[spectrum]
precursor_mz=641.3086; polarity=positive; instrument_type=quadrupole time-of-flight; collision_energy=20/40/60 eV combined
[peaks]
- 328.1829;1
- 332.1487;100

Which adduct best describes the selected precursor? [2M+Na]+. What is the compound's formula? C17H19N5O. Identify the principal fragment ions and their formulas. 332.1487 C17H19N5NaO+.
